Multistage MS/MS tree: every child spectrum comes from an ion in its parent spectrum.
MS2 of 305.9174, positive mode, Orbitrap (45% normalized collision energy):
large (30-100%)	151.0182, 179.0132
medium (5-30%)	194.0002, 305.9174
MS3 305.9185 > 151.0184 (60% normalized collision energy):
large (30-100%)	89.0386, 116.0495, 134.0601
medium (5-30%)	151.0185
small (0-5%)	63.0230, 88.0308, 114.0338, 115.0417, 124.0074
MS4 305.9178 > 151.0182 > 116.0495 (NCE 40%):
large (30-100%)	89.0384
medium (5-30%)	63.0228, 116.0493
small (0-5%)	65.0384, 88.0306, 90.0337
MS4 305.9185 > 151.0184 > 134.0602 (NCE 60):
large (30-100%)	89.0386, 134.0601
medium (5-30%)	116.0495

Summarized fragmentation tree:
C9H6ClINO+ -(CIO)-> C8H6ClN+ -(Cl)-> C8H6N+
1. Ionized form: [M+H]+
2. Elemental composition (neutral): C9H5ClINO
3. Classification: Haloquinolines
4. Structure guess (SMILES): Oc1c(I)cc(Cl)c2cccnc12
5. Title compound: clioquinol
